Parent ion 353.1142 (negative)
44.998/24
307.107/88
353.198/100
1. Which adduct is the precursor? [M+HCOO]-
2. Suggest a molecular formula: C18H16N2O3
3. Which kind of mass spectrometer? Orbitrap ID-X
4. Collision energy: NCE 20
